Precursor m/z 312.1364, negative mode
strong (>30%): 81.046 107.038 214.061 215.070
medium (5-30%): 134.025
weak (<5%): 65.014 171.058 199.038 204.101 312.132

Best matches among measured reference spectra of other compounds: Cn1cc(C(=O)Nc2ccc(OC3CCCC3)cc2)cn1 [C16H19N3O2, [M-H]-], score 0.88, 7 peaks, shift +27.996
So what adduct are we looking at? [M-H]-
Computed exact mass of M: 313.1426
Empirical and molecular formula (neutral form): C17H19N3O3
Assign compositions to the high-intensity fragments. 215.070 C13H11O3-, 214.061 C11H8N3O2-, 171.058 C10H7N2O-, 134.025 C7H4NO2-, 107.038 C6H5NO-, 81.046 C4H5N2-
Assigned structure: Cn1cc(C(=O)Nc2ccc(OC(=O)C3CCCC3)cc2)cn1
Instrument: Bruker timsTOF Pro 2
Which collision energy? 40 eV
Collision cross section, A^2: 187.5
